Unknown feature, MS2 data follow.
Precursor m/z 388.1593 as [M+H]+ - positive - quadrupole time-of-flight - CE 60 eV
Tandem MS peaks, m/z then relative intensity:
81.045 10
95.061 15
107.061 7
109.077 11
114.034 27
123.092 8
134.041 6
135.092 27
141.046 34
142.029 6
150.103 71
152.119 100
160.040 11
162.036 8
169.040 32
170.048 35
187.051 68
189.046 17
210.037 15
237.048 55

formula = C19H19F2N5O2
smiles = O=C(c1c[nH]nc1-c1cccc(OC(F)F)c1)N1CCC(c2ccn[nH]2)CC1
